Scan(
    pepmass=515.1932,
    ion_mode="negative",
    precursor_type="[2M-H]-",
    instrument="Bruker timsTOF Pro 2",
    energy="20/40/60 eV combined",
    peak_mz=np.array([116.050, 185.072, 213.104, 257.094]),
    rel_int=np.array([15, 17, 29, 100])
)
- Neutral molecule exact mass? 258.1004
- Which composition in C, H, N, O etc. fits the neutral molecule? C14H14N2O3
- What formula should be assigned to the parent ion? C28H27N4O6-
- Anyone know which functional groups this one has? carboxylic acid; amide; benzene ring; indole
- What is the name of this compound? 1-(1H-indole-2-amido)cyclobutane-1-carboxylic acid
- Annotation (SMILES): O=C(NC1(C(=O)O)CCC1)c1cc2ccccc2[nH]1
